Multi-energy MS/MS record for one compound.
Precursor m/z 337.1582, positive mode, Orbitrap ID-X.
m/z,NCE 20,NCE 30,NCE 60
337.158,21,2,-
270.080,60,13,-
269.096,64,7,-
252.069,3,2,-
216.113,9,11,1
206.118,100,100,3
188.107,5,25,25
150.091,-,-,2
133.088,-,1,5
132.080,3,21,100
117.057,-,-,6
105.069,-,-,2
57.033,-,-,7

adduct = [M+H]+
fragments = 269.096 C12H17N2O3S+, 188.107 C12H14NO+, 132.080 C9H10N+
formula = C17H24N2O3S
name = N-CYCLOPENTYL-5-METHYL-1-PROPANOYL-2,3-DIHYDRO-1H-INDOLE-6-SULFONAMIDE
smiles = N(C1CCCC1)S(=O)(=O)c1cc2c(cc1C)CCN2C(=O)CC
